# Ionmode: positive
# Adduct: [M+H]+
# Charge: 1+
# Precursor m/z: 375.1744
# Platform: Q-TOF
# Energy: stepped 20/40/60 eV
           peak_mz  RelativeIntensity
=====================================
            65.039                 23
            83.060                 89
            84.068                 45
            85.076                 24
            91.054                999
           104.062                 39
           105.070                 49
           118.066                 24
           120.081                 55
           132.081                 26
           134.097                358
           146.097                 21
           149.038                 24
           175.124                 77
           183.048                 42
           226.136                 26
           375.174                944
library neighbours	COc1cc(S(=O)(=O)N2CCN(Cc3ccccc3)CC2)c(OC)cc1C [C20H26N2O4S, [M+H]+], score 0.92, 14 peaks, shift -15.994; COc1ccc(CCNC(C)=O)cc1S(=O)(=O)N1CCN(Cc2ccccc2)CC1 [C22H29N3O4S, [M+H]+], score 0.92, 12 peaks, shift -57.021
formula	C20H26N2O3S
precursor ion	C20H27N2O3S+
smiles	C1CN(Cc2ccccc2)CCN1S(=O)(=O)c1cc(C)c(C)cc1OC
name	1-benzyl-4-(2-methoxy-4,5-dimethylbenzenesulfonyl)piperazine
